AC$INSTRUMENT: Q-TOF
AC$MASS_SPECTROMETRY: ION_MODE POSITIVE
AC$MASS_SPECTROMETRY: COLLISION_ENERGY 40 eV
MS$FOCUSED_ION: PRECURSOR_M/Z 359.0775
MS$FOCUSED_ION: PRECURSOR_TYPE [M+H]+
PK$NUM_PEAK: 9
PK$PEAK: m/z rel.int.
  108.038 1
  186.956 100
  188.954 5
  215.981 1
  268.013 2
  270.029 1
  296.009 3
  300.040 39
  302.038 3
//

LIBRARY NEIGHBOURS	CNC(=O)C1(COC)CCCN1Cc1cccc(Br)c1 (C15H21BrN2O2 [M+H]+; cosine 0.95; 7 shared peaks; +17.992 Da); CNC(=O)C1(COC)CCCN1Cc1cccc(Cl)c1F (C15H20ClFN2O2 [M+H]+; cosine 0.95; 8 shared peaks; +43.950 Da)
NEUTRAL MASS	358.0692
FORMULA	C15H20BrFN2O2
FRAGMENTS	300.040 C13H16BrFNO+; 186.956 C7H5BrF+
SMILES	CNC(=O)C1(COC)CCCN1Cc1c(F)cccc1Br
